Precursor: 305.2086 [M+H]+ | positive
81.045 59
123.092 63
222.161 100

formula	C15H24N6O
smiles	COC1CC(c2nncn2C)N(Cc2ccnn2C(C)C)C1
instrument	Bruker timsTOF Pro 2
collision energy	stepped 20/40/60 eV
ccs	167.9
